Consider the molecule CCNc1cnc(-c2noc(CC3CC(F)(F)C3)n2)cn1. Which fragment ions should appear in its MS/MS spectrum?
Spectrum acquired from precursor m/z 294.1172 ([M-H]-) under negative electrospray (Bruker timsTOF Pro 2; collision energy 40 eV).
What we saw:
ms2 <- data.frame(x = c(146.0469, 173.0542, 161.0704),
  intensity = c(100, 7, 5))
